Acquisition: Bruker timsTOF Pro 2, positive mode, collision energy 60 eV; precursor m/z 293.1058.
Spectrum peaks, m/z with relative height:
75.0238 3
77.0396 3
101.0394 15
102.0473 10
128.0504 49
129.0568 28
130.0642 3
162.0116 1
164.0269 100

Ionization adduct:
[M+H]+
Fragment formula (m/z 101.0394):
C8H5+
Neutral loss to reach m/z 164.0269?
C6H11NO2
Do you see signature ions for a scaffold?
130.0642 = indolylmethyl (quinolinium); 77.0396 = phenyl
Which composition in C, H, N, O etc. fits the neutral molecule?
C15H17ClN2O2
rdbe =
8
Enter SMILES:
c12cc(Cl)ccc1c(CC(=O)NCC1CCOC1)c[nH]2
